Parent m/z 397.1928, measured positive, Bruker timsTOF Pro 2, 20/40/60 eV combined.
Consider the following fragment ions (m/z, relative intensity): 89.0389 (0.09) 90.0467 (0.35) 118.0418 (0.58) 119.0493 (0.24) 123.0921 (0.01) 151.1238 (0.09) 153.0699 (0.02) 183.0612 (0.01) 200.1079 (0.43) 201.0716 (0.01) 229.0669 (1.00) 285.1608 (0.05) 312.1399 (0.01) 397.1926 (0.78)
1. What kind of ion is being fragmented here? [M+H]+
2. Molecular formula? C23H25FN2O3
3. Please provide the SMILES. O=C(c1cccc(COc2cccc(F)c2)c1)N1CCC(N2CCCC2=O)CC1
4. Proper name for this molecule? 1-(1-{3-[(3-fluorophenoxy)methyl]benzoyl}piperidin-4-yl)pyrrolidin-2-one
